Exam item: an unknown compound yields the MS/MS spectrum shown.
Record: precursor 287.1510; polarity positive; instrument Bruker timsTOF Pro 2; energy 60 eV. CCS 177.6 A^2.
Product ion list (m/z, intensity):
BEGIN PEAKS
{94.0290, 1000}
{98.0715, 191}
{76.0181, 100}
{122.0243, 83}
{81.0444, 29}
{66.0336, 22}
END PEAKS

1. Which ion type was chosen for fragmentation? [M+H]+
2. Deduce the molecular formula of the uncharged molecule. C15H18N4O2
3. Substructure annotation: amide; phenol; pyridine; pyrazole
4. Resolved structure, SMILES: Cn1nc(C2CCCC2)cc1NC(=O)c1cncc(O)c1
